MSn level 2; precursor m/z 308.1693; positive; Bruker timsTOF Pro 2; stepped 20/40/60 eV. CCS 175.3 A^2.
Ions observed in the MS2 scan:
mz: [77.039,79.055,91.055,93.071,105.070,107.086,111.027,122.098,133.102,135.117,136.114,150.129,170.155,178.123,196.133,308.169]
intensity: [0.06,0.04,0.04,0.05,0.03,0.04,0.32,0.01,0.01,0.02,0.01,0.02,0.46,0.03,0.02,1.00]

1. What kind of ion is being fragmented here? [M+H]+
2. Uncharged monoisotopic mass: 307.1606
3. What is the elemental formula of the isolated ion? C17H26NO2S+
4. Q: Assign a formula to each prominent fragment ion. 170.155 C10H20NO+; 111.027 C6H7S+; 77.039 C6H5+
5. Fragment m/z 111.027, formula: C6H7S+
6. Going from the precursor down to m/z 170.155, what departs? C7H6OS
7. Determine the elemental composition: C17H25NO2S
8. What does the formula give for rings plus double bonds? 6
9. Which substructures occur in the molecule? amide, alcohol, piperidine, thiophene
10. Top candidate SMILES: CC(C(=O)N1CCC2(CCC(O)CC2)CC1)c1ccsc1
